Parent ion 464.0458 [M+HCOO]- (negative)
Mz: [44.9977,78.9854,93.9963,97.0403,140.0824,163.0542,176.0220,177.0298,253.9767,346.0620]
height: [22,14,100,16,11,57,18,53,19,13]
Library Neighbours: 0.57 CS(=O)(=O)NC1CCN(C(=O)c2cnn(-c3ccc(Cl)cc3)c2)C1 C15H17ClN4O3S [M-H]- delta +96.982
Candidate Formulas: C13H13ClF2N7O3P (+0.5 ppm), C12H22NO9PS2 (+0.6 ppm), C16H19Cl2N3O4S (+0.6 ppm), C15H11ClFN9OS (-0.9 ppm), C17H20Cl2NO5P (+4.7 ppm); 126 CHNOPSFCl formulas within 5 ppm
Formula: C16H19Cl2N3O4S
Smiles: CS(=O)(=O)N1CCN(C(=O)CNC(=O)C=Cc2ccc(Cl)c(Cl)c2)CC1
Instrument: Orbitrap ID-X
Collision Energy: 60% (normalized)
